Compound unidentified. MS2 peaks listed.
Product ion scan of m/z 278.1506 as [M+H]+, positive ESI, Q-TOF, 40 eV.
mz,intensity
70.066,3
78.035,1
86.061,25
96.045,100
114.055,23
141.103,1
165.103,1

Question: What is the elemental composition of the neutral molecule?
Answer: C14H19N3O3
Question: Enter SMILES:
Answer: CC(=O)N(C)CC(=O)N1CCC(Oc2ccncc2)C1
